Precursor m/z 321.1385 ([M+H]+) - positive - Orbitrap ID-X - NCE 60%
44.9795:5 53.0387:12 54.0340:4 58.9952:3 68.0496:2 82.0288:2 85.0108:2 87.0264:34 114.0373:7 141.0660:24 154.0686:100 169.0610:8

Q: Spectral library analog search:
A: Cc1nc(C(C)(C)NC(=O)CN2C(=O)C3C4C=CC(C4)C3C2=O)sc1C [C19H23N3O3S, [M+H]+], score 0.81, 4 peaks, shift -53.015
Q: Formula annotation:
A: C15H20N4O2S
Q: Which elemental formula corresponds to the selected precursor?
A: C15H21N4O2S+
Q: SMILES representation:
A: c1(C)nc(C(C)(C)NC(=O)c2nc(C)c(C)[nH]c2=O)sc1C
